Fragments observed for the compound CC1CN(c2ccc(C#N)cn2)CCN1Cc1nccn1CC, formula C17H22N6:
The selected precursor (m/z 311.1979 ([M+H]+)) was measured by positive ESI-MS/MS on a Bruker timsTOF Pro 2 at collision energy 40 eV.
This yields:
81.0453 259
96.0810 24
109.0767 999
146.0724 70
160.0874 42
186.1033 389
200.1059 33
215.1293 85
Ion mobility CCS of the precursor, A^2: 181.7
